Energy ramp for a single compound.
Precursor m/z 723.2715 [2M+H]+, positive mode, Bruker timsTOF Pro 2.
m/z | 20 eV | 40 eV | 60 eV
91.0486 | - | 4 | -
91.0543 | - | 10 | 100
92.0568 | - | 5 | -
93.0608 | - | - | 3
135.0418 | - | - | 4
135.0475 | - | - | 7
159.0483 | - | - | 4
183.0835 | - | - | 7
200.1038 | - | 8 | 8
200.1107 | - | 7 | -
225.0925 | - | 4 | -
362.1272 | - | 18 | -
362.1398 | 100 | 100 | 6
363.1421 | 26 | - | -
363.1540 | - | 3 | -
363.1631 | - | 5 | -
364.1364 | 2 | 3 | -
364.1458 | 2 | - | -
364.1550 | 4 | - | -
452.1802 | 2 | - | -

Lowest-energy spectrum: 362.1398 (C22H20NO4+) on top. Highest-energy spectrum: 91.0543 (C7H7+) on top.
Formula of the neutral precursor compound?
C22H19NO4
Tentative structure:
O=C(Nc1ccc(OCc2ccccc2)cc1)C1COc2ccccc2O1
